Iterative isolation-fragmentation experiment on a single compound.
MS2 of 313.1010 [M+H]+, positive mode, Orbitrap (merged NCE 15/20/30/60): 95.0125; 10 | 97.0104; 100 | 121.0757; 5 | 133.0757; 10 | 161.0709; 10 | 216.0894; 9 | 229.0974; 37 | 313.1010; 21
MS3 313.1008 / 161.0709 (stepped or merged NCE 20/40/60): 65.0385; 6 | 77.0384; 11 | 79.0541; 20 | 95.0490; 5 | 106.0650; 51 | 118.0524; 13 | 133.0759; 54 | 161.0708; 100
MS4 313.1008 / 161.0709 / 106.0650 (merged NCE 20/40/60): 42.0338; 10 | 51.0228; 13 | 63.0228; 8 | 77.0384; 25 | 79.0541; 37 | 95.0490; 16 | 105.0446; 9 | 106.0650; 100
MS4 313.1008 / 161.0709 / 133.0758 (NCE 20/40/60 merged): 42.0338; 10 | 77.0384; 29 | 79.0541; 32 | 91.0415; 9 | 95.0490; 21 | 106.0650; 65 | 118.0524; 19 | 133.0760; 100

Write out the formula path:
C17H17N2O2S+, minus C8H8OS gives C9H9N2O+, minus C2HNO gives C7H8N+
C17H17N2O2S+, minus C8H8OS gives C9H9N2O+, minus CO gives C8H9N2+
1. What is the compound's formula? C17H16N2O2S
2. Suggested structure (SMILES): Cc1cc(NCc2cccs2)ccc1NC(=O)c1ccco1
